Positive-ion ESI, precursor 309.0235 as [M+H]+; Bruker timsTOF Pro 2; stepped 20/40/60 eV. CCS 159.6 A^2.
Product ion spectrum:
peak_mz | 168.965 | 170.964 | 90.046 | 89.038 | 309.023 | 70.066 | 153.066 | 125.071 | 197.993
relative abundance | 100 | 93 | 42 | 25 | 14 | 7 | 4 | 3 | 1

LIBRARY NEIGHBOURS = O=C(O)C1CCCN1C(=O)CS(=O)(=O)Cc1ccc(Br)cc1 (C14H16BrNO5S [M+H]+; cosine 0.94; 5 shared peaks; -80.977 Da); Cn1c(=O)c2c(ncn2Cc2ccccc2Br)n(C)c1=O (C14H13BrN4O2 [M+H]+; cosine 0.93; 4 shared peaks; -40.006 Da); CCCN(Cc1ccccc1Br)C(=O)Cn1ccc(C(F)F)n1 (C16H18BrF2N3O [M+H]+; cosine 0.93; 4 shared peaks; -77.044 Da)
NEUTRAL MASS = 308.0160
FORMULA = C13H13BrN2O2
RDBE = 8
SMILES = O=C1CN(C2CC2)C(=O)N1Cc1cccc(Br)c1
